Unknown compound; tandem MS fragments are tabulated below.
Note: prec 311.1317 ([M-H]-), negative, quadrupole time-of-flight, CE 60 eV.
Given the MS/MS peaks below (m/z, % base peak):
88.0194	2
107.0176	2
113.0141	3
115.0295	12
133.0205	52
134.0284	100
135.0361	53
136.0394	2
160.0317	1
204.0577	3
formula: C17H17FN4O
smiles: CCN(C(=O)c1cc(F)cc2[nH]cnc12)C(C)c1cccnc1
